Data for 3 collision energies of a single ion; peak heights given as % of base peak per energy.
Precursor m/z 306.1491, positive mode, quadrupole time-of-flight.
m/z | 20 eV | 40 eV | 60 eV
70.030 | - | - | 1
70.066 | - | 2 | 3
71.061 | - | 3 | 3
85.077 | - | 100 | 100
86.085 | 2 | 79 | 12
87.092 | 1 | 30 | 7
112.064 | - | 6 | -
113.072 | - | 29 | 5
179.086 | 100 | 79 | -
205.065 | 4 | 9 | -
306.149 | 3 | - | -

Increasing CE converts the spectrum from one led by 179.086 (C6H15N2O2S+) to one led by 85.077 (C4H9N2+).
Which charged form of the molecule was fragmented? [M+H]+
Which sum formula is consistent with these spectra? C12H23N3O4S
Resolved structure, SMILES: CCS(=O)(=O)N1CCN(C(=O)NC2CCOCC2)CC1
